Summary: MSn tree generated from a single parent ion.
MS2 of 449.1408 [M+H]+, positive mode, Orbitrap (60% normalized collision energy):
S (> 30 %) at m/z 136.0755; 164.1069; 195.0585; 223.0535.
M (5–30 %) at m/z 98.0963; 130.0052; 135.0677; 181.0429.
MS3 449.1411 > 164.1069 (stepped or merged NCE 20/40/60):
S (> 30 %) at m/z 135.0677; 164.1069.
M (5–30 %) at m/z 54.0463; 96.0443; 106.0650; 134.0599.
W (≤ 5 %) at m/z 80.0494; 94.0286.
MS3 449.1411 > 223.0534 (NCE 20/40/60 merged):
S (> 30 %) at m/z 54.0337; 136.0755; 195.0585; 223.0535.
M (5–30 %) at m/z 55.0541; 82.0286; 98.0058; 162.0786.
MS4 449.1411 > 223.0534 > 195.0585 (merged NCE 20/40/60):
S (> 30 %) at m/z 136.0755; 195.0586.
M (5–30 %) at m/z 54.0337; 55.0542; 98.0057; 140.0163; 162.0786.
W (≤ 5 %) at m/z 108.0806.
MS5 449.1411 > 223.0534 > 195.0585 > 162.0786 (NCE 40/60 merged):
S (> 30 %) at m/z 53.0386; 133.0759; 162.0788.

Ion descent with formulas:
C21H26ClN4O3S+ -(C11H12ClN3O2S)-> C10H14NO+
C21H26ClN4O3S+ -(C11H15ClN2O)-> C10H11N2O2S+ -(CO)-> C9H11N2OS+ -(HS)-> C9H10N2O+
{"formula": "C21H25ClN4O3S", "smiles": "Cc1c(C)nc2n(c1=O)C(CC(=O)N1CCC(COc3ccncc3Cl)CC1)CS2"}
